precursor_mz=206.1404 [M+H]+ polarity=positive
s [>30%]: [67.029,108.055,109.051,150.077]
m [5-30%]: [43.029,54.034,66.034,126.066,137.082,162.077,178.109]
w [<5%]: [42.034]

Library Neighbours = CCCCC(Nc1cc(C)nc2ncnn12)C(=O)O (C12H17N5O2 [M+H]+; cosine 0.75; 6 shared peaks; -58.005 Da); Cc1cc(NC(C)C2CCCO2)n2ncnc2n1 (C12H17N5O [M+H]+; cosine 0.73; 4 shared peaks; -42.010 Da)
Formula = C10H15N5
Neutral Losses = C2H4 (ethylene) to 178.109
Class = Organoheterocyclic compounds > Triazolopyrimidines
Groups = pyrimidine
Smiles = CCN(CC)c1cc(C)nc2ncnn12
Name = trapidil
Instrument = Orbitrap ID-X
Collision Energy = NCE 60
